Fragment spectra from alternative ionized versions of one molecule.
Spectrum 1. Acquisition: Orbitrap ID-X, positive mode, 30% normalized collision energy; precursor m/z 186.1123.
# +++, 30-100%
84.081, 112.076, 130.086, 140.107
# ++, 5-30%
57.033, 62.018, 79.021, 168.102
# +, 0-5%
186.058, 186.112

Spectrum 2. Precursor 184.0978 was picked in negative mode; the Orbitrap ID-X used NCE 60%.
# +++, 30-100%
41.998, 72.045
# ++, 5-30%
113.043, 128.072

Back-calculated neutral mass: 185.1050 from 186.1123 as [M+H]+, 185.1051 from 184.0978 as [M-H]-.
FORMULA	C9H15NO3
FRAGMENTS	from the [M+H]+ precursor, 140.107 C8H14NO+; 130.086 C6H12NO2+; 112.076 C6H10NO+; 84.081 C5H10N+; 57.033 C3H5O+
SMILES	CCC(=O)N1CCCC(C(=O)O)C1
NAME	1-propionylpiperidine-3-carboxylic acid
